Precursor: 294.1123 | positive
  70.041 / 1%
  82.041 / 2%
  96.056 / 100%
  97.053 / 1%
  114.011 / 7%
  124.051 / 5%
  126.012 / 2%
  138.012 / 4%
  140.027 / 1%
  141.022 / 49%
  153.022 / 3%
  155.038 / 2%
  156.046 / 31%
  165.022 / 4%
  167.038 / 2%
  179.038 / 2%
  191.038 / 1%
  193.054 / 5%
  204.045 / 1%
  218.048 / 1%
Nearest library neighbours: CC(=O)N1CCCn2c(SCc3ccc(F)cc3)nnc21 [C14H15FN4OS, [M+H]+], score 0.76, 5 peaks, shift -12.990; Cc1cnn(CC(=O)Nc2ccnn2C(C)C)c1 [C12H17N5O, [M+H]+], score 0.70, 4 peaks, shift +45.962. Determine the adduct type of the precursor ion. [M+H]+. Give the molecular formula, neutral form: C13H16ClN5O. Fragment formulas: 193.054 C10H10ClN2+, 165.022 C8H6ClN2+, 156.046 C10H6NO+, 153.022 C7H6ClN2+, 138.012 C7H5ClN+, 124.051 C5H6N3O+, 96.056 C4H6N3+. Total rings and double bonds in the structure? 8. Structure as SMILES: CN(C)c1ccc(Cl)cc1NC(=O)CCc1nnc[nH]1. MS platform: Bruker timsTOF Pro 2. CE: 60 eV. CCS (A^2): 166.0.
